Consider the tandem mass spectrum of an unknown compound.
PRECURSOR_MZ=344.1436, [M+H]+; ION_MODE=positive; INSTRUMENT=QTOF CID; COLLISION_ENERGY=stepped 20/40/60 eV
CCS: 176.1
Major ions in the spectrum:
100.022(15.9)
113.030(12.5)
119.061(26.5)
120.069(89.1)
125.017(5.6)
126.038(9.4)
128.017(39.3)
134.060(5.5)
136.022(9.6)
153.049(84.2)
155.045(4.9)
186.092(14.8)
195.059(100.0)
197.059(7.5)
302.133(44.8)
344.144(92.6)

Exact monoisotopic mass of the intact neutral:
343.1354
Identify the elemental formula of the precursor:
C18H22N3O2S+
Propose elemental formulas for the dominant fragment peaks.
302.133 C16H20N3OS+, 195.059 C9H11N2OS+, 153.049 C7H9N2S+, 136.022 C7H6NS+, 134.060 C8H8NO+, 125.017 C5H5N2S+, 100.022 C4H6NS+
Peak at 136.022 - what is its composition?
C7H6NS+
Neutral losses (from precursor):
C2H2O (ketene) to 302.133
Which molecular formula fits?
C18H21N3O2S
Compute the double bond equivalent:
10
What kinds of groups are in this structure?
amide, aniline nitrogen, benzene ring, thiazole
Any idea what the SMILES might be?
C1(C)COc2ccccc2N1Cc1csc(N(C(C)=O)C2CC2)n1
Proposed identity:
N-cyclopropyl-N-{4-[(3-methyl-3,4-dihydro-2H-1,4-benzoxazin-4-yl)methyl]-1,3-thiazol-2-yl}acetamide
